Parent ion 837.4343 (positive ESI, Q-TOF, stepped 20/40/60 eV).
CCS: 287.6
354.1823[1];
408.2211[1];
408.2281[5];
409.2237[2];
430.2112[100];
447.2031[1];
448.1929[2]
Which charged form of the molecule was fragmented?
[2M+Na]+
Based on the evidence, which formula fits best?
C24H29N3O3
Count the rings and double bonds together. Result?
12
Inferred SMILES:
O=C(NCC(=O)N1CCC(Cc2ccccc2)CC1)c1ccnc(OC2CCC2)c1
